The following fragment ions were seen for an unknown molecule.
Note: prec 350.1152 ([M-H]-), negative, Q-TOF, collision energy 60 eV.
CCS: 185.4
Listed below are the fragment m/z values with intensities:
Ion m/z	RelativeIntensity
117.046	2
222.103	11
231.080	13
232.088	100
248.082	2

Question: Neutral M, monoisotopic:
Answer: 351.1219
Question: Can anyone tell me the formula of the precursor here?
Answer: C19H16N3O4-
Question: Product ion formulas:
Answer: 232.088 C15H10N3-; 222.103 C14H12N3-
Question: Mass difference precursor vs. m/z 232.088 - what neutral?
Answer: C4H6O4
Question: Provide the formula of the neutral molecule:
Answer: C19H17N3O4
Question: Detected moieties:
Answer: carboxylic acid; amide; phenol; benzene ring
Question: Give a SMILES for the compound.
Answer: Cc1cccc(-c2nc3ccccc3nc2O)c1NC(=O)CCC(=O)O
